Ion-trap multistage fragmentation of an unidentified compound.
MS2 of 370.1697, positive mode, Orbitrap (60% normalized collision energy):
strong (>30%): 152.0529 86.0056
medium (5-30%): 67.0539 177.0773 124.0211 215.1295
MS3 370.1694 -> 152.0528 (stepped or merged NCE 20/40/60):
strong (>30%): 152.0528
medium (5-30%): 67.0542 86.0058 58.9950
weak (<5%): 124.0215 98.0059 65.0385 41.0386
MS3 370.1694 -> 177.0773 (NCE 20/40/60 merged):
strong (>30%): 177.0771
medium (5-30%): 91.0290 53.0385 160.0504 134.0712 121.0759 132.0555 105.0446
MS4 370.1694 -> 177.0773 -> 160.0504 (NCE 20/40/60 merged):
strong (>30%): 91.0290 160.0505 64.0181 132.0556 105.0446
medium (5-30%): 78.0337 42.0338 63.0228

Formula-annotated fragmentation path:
C19H24N5OS+ -(C11H14N4O)-> C8H10NS+
C19H24N5OS+ -(C11H15NS)-> C8H9N4O+ -(H3N)-> C8H6N3O+
Q: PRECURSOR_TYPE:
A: [M+H]+
Q: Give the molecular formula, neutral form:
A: C19H23N5OS
Q: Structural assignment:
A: Cc1cc(C(=O)NC2(c3nccs3)CCCC2)c2cnn(C(C)C)c2n1
